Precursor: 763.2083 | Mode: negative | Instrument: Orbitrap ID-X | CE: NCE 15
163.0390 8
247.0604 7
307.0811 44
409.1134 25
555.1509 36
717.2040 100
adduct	[M+HCOO]-
formula	C34H38O17
precursor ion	C35H39O19-
fragments	717.2040 C34H37O17-, 555.1509 C28H27O12-, 409.1134 C19H21O10-, 307.0811 C15H15O7-, 163.0390 C9H7O3-
neutral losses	CH2O2 (formic acid from the adduct) to 717.2040
class	Organic oxygen compounds > Organooxygen compounds
smiles	COc1cc(-c2c(C)cc(OC3OC(CO)C(O)C(O)C3O)cc2OC2OC(CO)C(O)C(O)C2OC(=O)C=Cc2ccc(O)cc2)oc(=O)c1
name	Aloenin B
reported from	Aloe vera, Aloe ferox, Aloe castellorum, Aloe africana
